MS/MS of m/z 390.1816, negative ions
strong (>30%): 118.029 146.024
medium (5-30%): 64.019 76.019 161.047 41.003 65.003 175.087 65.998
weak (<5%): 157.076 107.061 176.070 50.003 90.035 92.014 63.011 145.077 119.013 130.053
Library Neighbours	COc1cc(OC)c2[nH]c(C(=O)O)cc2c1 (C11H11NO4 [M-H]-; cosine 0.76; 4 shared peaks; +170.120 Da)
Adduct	[M-H]-
Neutral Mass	391.1896
Formula	C23H25N3O3
Precursor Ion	C23H24N3O3-
Smiles	CCC1=Nc2ccccc2N=C(NC(=O)C2CC2)C1c1ccc(OC)c(OC)c1
Instrument	Orbitrap ID-X, MSn scans merged into one pseudo-MS2
Collision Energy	stepped or merged NCE 20/30/40/60
